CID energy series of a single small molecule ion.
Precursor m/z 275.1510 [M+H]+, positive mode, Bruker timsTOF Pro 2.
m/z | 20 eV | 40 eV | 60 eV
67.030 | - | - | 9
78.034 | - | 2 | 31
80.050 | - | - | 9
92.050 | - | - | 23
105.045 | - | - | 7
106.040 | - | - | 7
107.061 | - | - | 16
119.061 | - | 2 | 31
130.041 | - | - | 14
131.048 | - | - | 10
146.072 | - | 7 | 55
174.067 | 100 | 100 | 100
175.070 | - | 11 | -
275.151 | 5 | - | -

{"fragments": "174.067 C9H8N3O+; 146.072 C8H8N3+; 130.041 C7H4N3+; 92.050 C6H6N+; 78.034 C5H4N+", "formula": "C14H18N4O2", "smiles": "C1OCCN(C(=O)c2cnn3c(C)cc(C)nc23)C1C"}
